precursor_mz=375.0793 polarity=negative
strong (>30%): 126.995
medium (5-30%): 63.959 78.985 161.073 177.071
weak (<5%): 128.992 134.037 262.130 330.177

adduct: [M-H]-
candidate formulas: C14H19ClFN4O3P (-0.4 ppm), C15H21ClN2O5S (+1.6 ppm), C19H12F4N2O2 (+8.2 ppm); 163 CHNOPSFCl formulas within 10 ppm
formula: C15H21ClN2O5S
fragments: 126.995 C6H4ClO-; 78.985 CH3O2S-
name: 3-chloro-4-{2-[(3R)-4-methanesulfonyl-3-methylpiperazin-1-yl]ethoxy}benzoic acid
smiles: CC1CN(CCOc2ccc(C(=O)O)cc2Cl)CCN1S(C)(=O)=O
instrument: Bruker timsTOF Pro 2
collision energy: 40 eV
ccs: 200.7
